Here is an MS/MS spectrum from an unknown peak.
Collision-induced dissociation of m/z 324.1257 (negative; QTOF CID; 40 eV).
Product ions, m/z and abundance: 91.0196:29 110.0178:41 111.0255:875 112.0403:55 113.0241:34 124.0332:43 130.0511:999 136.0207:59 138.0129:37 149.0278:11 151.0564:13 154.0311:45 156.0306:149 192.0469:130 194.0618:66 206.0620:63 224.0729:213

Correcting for [M-H]-, the parent compound comes out at 324.1257 + 1.0073 = 325.1330 Da.
formula_candidates=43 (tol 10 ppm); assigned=C16H20FNO5; error=+1.3 ppm; rdbe=7
Top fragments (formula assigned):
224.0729 C11H11FNO3-, loss of a Boc group, as isobutene + CO2 (C5H8O2)
206.0620 C11H9FNO2-, loss of C5H10O3
194.0618 C10H9FNO2-, loss of C6H10O3
192.0469 C10H7FNO2-, loss of C6H12O3
156.0306 C6H6NO4-, loss of C10H13FO
136.0207 C7H3FNO-, loss of C9H16O4
130.0511 C5H8NO3-, loss of C11H11FO2
112.0403 C5H6NO2-, loss of C11H13FO3
111.0255 C6H4FO-, loss of C10H15NO4
Best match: tert-butyl 3-(3-fluoro-4-hydroxybenzamido)oxolane-3-carboxylate (C16H20FNO5), SMILES CC(C)(C)OC(=O)C1(NC(=O)c2ccc(O)c(F)c2)CCOC1
